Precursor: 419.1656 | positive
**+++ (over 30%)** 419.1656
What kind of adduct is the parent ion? [M+H]+
Best-fit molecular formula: C17H17F3N10
Calc. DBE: 13
Instrument: Orbitrap ID-X
Energy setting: 20% (normalized)
